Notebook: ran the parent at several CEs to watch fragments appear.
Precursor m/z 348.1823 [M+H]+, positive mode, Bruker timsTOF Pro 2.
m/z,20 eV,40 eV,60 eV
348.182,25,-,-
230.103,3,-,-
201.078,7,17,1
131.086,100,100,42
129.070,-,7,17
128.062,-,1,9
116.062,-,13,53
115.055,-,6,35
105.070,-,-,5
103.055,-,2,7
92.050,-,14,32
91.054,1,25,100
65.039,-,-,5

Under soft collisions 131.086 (C10H11+) leads; under hard collisions 91.054 (C7H7+) leads.
Fragments	201.078 C10H9N4O+; 131.086 C10H11+; 129.070 C10H9+; 116.062 C9H8+; 115.055 C9H7+; 92.050 C6H6N+; 91.054 C7H7+
Formula	C20H21N5O
Smiles	O=C(NCc1ccc(C2CC2)cc1)Nc1cnn(Cc2ccccn2)c1
